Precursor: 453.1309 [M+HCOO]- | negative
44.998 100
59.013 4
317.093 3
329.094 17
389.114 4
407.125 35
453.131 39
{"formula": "C21H25ClO6", "fragments": "407.125 C21H24ClO6-, 389.114 C21H22ClO5-, 329.094 C19H18ClO3-, 59.013 C2H3O2-", "smiles": "CCOc1ccc(Cc2cc(C3OC(CO)C(O)C(O)C3O)ccc2Cl)cc1", "name": "Dapagliflozin", "instrument": "Orbitrap ID-X, MSn scans merged into one pseudo-MS2", "collision_energy": "merged NCE 15/20/40/60"}
